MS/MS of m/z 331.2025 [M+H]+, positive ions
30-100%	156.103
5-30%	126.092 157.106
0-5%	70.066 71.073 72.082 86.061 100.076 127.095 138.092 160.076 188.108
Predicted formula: C19H26N2O3. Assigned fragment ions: 156.103 C8H14NO2+; 126.092 C7H12NO+; 86.061 C4H8NO+. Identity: 3-{2,6-dioxa-9-azaspiro[4.5]decan-9-yl}-1-(1,2,3,4-tetrahydroisoquinolin-2-yl)propan-1-one. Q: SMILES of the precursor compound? O=C(CCN1CCOC2(CCOC2)C1)N1CCc2ccccc2C1. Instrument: Bruker timsTOF Pro 2. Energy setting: 40 eV. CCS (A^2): 183.1.
